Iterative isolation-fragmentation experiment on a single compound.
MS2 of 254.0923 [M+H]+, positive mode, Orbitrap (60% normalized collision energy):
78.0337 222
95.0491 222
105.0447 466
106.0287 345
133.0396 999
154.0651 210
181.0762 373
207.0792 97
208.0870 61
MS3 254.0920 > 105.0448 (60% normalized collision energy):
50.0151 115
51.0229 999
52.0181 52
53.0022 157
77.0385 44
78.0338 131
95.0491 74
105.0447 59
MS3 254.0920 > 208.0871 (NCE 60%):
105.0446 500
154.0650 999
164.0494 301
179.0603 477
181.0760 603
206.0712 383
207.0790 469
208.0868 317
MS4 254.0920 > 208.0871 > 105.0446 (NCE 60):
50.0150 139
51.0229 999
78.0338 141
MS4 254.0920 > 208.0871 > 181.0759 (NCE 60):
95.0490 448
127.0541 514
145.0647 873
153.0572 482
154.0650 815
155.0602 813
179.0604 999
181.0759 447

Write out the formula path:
C14H12N3O2+ -(CH2O2)-> C13H10N3+ -(CHN)-> C12H9N2+
Molecular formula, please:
C14H11N3O2
Record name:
4-(1-phenyl-1H-pyrazol-4-yl)-1H-pyrrole-3-carboxylic acid
Q: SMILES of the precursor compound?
O=C(O)c1c[nH]cc1-c1cnn(-c2ccccc2)c1
